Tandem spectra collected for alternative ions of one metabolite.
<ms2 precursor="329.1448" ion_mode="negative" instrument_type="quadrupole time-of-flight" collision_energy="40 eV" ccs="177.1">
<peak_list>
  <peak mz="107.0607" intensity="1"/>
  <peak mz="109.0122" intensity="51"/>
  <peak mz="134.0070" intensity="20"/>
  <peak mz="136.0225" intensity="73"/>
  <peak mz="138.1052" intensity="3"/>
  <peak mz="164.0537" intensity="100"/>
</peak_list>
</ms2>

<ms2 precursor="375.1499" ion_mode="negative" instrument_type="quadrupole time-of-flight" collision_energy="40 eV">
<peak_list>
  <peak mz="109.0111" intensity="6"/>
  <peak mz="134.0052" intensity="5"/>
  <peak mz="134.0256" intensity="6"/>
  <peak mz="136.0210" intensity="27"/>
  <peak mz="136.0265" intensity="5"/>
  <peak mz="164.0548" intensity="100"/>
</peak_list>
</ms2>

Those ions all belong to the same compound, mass 330.1521 from 329.1448 as [M-H]-; 330.1517 from 375.1499 as [M+HCOO]-.
Identify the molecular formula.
C17H22N4OS
Top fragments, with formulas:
from the [M-H]- precursor, 164.0537 C9H10NS-, 138.1052 C7H12N3-, 136.0225 C7H6NS-, 134.0070 C7H4NS-, 109.0122 C6H5S-
Report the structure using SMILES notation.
Cc1[nH]ncc1CCCNC(=O)NC1CCSc2ccccc21
What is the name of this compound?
1-(3,4-dihydro-2H-1-benzothiopyran-4-yl)-3-[3-(5-methyl-1H-pyrazol-4-yl)propyl]urea
